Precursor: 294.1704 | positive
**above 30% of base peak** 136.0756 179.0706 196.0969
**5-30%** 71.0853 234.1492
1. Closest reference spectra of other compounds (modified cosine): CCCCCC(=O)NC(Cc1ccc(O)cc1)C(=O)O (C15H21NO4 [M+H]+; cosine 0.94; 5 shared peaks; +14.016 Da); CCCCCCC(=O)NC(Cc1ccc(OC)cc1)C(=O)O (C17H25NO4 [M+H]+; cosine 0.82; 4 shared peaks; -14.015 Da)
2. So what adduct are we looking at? [M+H]+
3. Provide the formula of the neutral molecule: C16H23NO4
4. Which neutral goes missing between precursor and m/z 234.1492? C2H4O2
5. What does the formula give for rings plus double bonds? 6
6. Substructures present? ester, amide, phenol, methoxy, benzene ring
7. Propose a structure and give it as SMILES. N(C(=O)CCCCC)C(Cc1ccc(O)cc1)C(=O)OC
8. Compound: Defensamide
9. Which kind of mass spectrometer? Orbitrap ID-X
10. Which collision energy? NCE 20%
